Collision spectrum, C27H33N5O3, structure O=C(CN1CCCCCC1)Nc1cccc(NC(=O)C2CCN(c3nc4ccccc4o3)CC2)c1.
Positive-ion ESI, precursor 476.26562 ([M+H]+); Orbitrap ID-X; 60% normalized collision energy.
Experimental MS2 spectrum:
strong (>30%): 112.11163 [C7H14N+] 58.06485 [C3H8N+]
medium (5-30%): 147.05493 [C8H7N2O+]
weak (<5%): 55.05398 [C4H7+] 201.10184 [C12H13N2O+]
